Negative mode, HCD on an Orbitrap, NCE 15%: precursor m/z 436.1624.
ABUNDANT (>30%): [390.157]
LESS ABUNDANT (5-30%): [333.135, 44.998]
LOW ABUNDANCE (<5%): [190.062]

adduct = [M+HCOO]-
candidate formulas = C21H21N5O3 (-0.6 ppm), C11H27FN5O7P (+2.5 ppm), C16H30ClN5S2 (+2.8 ppm); 50 CHNOPSFCl formulas within 5 ppm
formula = C21H21N5O3
fragments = 390.157 C21H20N5O3-; 190.062 C9H8N3O2-
smiles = c12ccccc1[nH]cc2CCNC(=O)c1cc(C)nc2c1c(=O)n(C)c(=O)n2C
name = N-[2-(1H-INDOL-3-YL)ETHYL]-1,3,7-TRIMETHYL-2,4-DIOXO-1H,2H,3H,4H-PYRIDO[2,3-D]PYRIMIDINE-5-CARBOXAMIDE
